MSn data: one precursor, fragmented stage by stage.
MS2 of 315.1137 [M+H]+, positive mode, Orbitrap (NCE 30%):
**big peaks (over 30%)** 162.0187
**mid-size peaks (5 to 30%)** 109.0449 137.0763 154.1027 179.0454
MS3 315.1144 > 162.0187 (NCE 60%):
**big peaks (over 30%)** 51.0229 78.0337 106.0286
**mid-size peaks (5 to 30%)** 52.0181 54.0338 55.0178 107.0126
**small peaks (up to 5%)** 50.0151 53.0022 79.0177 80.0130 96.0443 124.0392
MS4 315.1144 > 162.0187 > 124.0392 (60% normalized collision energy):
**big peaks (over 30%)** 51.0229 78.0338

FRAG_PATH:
C17H16FN2O3+ -(C9H12FN)-> C8H4NO3+
formula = C17H15FN2O3
smiles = CC(CNC(=O)c1cccc2[nH]c(=O)oc12)c1cccc(F)c1
